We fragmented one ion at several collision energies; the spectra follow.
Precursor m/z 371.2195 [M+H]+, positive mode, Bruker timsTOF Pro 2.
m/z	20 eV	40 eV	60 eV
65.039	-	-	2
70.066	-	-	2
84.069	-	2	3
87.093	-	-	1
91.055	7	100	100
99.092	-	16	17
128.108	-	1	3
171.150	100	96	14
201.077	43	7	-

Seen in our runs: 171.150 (C9H19N2O+) tops the low-energy scan, 91.055 (C7H7+) tops the high-energy scan.
Question: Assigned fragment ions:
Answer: 201.077 C10H9N4O+, 171.150 C9H19N2O+, 99.092 C5H11N2+, 91.055 C7H7+
Question: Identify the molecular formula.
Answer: C19H26N6O2
Question: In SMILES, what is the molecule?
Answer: O=C(Nc1cn(Cc2ccccc2)nn1)N1CCN(CC2CCOC2)CC1
